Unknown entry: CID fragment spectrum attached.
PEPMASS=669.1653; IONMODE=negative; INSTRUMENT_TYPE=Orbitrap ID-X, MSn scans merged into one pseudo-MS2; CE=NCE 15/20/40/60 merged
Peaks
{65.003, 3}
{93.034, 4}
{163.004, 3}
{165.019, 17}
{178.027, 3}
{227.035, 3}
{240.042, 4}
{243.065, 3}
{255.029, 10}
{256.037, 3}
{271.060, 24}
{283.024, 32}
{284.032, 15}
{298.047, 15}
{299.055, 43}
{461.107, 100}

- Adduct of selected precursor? [M+HCOO]-
- Mass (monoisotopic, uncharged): 624.1690
- Elemental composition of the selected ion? C29H33O18-
- Interpreted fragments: 461.107 C22H21O11-, 299.055 C16H11O6-, 271.060 C15H11O5-
- Looking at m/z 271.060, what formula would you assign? C15H11O5-
- Single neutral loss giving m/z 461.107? C7H12O7
- Anyone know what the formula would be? C28H32O16
- What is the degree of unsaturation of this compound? 13
- Classification: Flavonoid glycosides
- From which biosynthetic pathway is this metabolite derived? Shikimates and Phenylpropanoids / Flavonoids / Flavonols
- Functional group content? phenol; alcohol; methoxy; glycoside; benzene ring
- Which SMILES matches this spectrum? COc1cc(O)c2c(=O)c(OC3OC(CO)C(O)C(O)C3O)c(-c3ccc(OC4OC(CO)C(O)C(O)C4O)cc3)oc2c1
- State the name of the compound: Complanatuside
- Anyone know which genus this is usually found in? Astragalus
